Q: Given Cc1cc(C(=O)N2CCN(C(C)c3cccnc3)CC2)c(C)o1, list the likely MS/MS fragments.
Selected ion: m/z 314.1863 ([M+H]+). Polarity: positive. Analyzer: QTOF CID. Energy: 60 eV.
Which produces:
mid, 5 to 30% at m/z 77.039 [C6H5+] 79.055 [C6H7+] 80.050 [C5H6N+] 81.034 [C5H5O+] 93.058 [C6H7N+] 95.050 [C6H7O+] 108.081 [C7H10N+].
high, over 30% at m/z 78.034 [C5H4N+] 106.066 [C7H8N+] 123.044 [C7H7O2+].
